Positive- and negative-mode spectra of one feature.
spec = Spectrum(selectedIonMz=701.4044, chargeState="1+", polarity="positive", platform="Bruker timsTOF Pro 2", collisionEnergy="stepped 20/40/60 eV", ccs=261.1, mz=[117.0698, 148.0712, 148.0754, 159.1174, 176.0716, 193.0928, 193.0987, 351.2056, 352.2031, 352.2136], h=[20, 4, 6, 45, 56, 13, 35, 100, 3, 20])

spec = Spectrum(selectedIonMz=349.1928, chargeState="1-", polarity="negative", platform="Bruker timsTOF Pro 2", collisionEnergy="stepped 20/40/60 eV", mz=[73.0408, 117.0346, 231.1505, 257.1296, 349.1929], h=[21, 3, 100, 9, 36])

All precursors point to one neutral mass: 350.1986 from 701.4044 as [2M+H]+; 350.2001 from 349.1928 as [M-H]-.
Formula: C22H26N2O2
Fragments: from the [2M+H]+ precursor, 351.2056 C22H27N2O2+; 193.0987 C10H13N2O2+; 176.0716 C10H10NO2+; 159.1174 C12H15+; 117.0698 C9H9+
Smiles: CC1CCCc2ccccc2C1NC(=O)CNC(=O)Cc1ccccc1
Name: N-[({6-methyl-6,7,8,9-tetrahydro-5H-benzo[7]annulen-5-yl}carbamoyl)methyl]-2-phenylacetamide
